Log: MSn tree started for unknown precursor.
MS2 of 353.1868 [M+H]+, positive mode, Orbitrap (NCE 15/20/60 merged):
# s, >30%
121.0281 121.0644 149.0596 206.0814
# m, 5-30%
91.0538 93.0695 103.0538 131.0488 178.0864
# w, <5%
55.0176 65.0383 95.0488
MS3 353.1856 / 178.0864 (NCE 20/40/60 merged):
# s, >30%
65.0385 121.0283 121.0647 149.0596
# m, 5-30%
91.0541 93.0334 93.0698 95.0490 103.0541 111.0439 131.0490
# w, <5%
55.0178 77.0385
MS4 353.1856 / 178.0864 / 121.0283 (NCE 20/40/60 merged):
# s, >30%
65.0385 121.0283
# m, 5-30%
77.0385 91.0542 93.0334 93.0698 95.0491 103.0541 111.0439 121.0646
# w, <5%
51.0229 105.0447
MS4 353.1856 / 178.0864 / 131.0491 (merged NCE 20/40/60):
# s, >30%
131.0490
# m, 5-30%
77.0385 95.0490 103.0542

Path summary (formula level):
C21H25N2O3+, minus C11H13NO gives C10H12NO2+, minus C3H7N gives C7H5O2+
C21H25N2O3+, minus C11H13NO gives C10H12NO2+, minus CH5NO gives C9H7O+
Q: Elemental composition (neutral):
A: C21H24N2O3
Q: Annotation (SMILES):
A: CCOc1ccccc1C(=O)NCC(=O)NC1CC(c2ccccc2)C1
